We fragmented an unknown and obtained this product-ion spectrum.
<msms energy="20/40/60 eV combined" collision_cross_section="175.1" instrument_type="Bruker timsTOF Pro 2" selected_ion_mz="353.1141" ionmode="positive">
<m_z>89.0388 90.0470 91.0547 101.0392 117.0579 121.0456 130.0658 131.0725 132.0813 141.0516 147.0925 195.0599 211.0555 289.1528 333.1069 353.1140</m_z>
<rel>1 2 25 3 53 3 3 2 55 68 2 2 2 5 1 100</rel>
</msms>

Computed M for [M+H]+: 353.1141 - 1.0073 = 352.1068
Of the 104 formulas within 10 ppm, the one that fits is C17H18F2N2O2S (+3.2 ppm, RDBE 9).
Main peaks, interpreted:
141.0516 C8H7F2+, loss of C9H12N2O2S
132.0813 C9H10N+, loss of C8H9F2NO2S
91.0547 C7H7+, loss of C10H12F2N2O2S; benzyl/tropylium
Taken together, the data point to O=S(=O)(Cc1ccc(C(F)F)cc1)NCC1(c2ccccn2)CC1 (C17H18F2N2O2S).
